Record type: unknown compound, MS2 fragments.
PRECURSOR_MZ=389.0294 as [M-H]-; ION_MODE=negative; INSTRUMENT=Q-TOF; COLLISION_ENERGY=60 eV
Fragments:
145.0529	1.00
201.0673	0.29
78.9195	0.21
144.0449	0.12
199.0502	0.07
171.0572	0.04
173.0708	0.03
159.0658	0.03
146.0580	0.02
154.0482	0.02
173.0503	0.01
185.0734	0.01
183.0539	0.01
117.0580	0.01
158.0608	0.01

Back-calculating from [M-H]-, 389.0294 + 1.0073 yields a neutral mass of 390.0367 Da.
Allowing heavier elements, C18H16BrFN2O2 fits at -3.2 ppm (RDBE 11).
Here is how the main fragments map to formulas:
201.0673 C11H9N2O2-, loss of C7H6BrF
199.0502 C11H7N2O2-, loss of C7H8BrF
145.0529 C9H7NO-, loss of C9H8BrFNO
144.0449 C9H6NO-, loss of C9H9BrFNO
78.9195 Br-, loss of C18H15FN2O2; bromide
Substructures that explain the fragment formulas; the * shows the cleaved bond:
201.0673 *N(C)C(=O)c1ccc2c(c1)CCC(=O)N2
199.0502 *CN(*)C(=O)c1ccc2c(c1)CCC(=O)N2
145.0529 *c1ccc2c(c1)CCC(=O)N2
144.0449 *c1ccc2c(c1)CCC(=O)N2
The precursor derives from N-[(5-bromo-2-fluorophenyl)methyl]-N-methyl-2-oxo-1,2,3,4-tetrahydroquinoline-6-carboxamide (C18H16BrFN2O2), SMILES Fc1ccc(Br)cc1CN(C)C(=O)c1ccc2c(c1)CCC(=O)N2.
